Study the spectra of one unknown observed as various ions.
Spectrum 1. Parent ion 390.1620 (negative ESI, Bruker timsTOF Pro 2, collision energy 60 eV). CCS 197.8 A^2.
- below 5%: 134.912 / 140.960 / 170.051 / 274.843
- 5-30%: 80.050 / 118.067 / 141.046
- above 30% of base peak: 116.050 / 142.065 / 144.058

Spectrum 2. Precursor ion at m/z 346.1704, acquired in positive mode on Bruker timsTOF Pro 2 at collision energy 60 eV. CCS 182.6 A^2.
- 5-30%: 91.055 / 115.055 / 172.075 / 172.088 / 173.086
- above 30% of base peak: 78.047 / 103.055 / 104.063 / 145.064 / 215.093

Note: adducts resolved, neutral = 345.1638 from 390.1620 as [M+HCOO]-, 345.1631 from 346.1704 as [M+H]+.
FORMULA	C17H23N5OS
FRAGMENTS	from the [M+H]+ precursor, 215.093 C11H11N4O+; 172.088 C10H10N3+; 104.063 C8H8+; 103.055 C8H7+; 78.047 C6H6+
NAME	3-{[1-(methylsulfanyl)cyclobutyl]methyl}-1-{1-[4-(1H-1,2,3-triazol-1-yl)phenyl]ethyl}urea
SMILES	CSC1(CNC(=O)NC(C)c2ccc(-n3ccnn3)cc2)CCC1
